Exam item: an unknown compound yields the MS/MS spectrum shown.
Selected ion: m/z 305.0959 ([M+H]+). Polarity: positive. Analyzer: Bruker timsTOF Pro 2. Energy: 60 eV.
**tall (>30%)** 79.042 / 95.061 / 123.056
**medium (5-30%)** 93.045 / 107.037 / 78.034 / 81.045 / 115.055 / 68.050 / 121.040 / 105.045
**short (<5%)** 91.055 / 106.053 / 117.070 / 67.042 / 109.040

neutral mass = 304.0882
precursor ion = C15H17N2O3S+
fragments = 123.056 C6H7N2O+, 115.055 C9H7+, 107.037 C6H5NO+, 95.061 C5H7N2+, 93.045 C5H5N2+, 81.045 C4H5N2+, 79.042 C5H5N+, 78.034 C5H4N+
diagnostic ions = 91.055 = benzyl/tropylium
formula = C15H16N2O3S
rdbe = 9
groups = methoxy, aniline nitrogen, sulfonamide, benzene ring, pyridine
smiles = COc1ncccc1NS(=O)(=O)c1ccc2c(c1)CCC2
